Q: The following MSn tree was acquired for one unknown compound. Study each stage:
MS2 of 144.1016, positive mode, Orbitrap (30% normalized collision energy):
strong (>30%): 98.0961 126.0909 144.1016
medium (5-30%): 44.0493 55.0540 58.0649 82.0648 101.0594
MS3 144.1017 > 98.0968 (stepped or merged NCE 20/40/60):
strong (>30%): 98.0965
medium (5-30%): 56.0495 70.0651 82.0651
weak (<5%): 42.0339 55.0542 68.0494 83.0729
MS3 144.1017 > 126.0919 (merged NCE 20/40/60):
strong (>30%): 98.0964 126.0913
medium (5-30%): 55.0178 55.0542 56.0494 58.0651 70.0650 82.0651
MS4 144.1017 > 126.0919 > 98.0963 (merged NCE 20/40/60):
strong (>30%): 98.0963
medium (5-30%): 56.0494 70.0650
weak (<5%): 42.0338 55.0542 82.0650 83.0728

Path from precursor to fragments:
C7H14NO2+ -(CH2O2)-> C6H12N+
C7H14NO2+ -(H2O)-> C7H12NO+ -(CO)-> C6H12N+
So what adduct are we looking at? [M+H]+
Based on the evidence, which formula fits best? C7H13NO2
Q: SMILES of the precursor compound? CC1NCCCC1C(=O)O
Any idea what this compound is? 2-Methylpiperidine-3-carboxylic acid
